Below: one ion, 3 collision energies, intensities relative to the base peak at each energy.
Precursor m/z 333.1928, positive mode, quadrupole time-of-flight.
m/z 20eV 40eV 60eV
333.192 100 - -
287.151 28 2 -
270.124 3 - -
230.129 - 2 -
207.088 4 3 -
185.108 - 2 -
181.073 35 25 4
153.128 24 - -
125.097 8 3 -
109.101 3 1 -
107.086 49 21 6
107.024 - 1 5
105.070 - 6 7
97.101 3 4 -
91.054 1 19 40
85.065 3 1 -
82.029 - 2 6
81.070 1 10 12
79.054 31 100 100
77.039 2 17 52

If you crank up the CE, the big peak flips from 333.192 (C17H25N4O3+) to 79.054 (C6H7+).
Adduct: [M+H]+
Fragments: 287.151 C15H19N4O2+; 181.073 C7H9N4O2+; 153.128 C10H17O+; 107.086 C8H11+; 91.054 C7H7+; 81.070 C6H9+; 79.054 C6H7+; 77.039 C6H5+
Formula: C17H24N4O3
Smiles: CCOC1CC(Nc2c(C#N)c(=O)n(C)c(=O)n2C)C12CCCC2
